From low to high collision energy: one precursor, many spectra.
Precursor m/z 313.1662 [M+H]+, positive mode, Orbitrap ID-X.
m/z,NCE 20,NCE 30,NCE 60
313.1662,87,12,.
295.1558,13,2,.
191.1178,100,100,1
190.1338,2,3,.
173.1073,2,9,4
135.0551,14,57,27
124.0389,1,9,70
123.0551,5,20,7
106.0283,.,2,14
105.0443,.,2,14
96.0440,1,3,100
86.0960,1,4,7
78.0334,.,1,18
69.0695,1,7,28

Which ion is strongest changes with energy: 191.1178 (C11H15N2O+) at the low end, 96.0440 (C5H6NO+) at the high end.
1. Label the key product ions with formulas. 295.1558 C17H19N4O+, 191.1178 C11H15N2O+, 135.0551 C7H7N2O+, 123.0551 C6H7N2O+, 106.0283 C6H4NO+, 105.0443 C6H5N2+, 96.0440 C5H6NO+, 78.0334 C5H4N+
2. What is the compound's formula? C17H20N4O2
3. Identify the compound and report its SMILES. c1cccc(C(=O)NCCCCCNC(=O)c2ccccn2)n1
4. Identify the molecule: N,N'-pentane-1,5-diyldipyridine-2-carboxamide
